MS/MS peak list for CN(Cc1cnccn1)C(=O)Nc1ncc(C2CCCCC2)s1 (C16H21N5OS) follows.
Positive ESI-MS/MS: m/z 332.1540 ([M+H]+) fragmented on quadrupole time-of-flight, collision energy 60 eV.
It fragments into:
Major [30-100%]: 209.075 [C10H13N2OS+]
Moderate [5-30%]: 79.055, 81.046 [C4H5N2+], 85.970, 93.046 [C5H5N2+], 97.011, 124.087 [C6H10N3+], 126.997 [C4H3N2OS+]
Minor [0-5%]: 83.086 [C6H11+], 91.055, 95.061 [C5H7N2+], 98.019, 99.986, 105.071, 140.004, 166.021
CCS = 181.1
